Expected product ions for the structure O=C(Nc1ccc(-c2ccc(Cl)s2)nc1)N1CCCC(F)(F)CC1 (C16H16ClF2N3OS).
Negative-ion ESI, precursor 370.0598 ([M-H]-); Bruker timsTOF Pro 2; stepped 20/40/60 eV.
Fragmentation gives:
**large (>30%)** 173.018 208.995 350.053 370.059
**medium (5-30%)** 198.997
**small (<5%)** 146.007 172.010 234.973
CCS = 186.7
